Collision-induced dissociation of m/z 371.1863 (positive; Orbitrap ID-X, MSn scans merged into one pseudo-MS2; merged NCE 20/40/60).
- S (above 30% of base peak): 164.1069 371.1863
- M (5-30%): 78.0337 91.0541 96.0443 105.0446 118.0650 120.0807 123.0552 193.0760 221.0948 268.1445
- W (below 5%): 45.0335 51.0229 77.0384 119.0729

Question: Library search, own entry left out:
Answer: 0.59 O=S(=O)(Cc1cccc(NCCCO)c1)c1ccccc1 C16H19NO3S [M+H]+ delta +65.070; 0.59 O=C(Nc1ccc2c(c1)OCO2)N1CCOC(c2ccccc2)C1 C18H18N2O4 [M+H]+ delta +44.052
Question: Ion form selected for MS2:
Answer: [M+H]+
Question: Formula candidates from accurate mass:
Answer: C23H22N4O (-0.9 ppm), C15H24ClFN8 (-1.7 ppm), C20H31FOS2 (-2.7 ppm); 31 CHNOPSFCl formulas within 5 ppm
Question: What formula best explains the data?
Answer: C23H22N4O
Question: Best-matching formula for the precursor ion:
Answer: C23H23N4O+
Question: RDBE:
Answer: 15
Question: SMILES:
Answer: c1ccc(Nc2c(-c3ccc(N4CCOCC4)cc3)nc3ccccn23)cc1
